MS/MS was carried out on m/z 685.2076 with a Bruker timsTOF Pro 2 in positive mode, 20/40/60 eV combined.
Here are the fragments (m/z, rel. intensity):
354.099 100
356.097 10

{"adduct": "[2M+Na]+", "formula": "C14H21NO6S", "precursor_ion": "C28H42N2NaO12S2+", "fragments": "354.099 C14H21NNaO6S+"}
